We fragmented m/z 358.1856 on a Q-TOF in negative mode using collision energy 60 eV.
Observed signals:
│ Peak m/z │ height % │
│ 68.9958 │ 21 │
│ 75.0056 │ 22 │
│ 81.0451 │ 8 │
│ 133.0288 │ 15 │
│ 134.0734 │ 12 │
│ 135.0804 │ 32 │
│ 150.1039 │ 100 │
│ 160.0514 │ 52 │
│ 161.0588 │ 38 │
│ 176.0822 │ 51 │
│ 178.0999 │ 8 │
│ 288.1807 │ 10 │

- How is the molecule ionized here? [M-H]-
- Exact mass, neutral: 359.1933
- Annotated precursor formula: C16H23F3N5O-
- Assign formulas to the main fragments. 288.1807 C15H22N5O-, 176.0822 C9H10N3O-, 160.0514 C8H6N3O-, 150.1039 C8H12N3-, 133.0288 C6H4F3-, 81.0451 C4H5N2-, 75.0056 C3HF2-, 68.9958 CF3-
- What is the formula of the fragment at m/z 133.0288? C6H4F3-
- How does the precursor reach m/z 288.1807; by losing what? CHF3
- Write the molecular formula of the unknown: C16H24F3N5O
- Calc. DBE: 6
- List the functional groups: tertiary amine, urea, piperazine, pyrimidine, trifluoromethyl
- Give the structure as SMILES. CC(N1CCN(C(=O)Nc2cnc(C(C)(C)C)nc2)CC1)C(F)(F)F
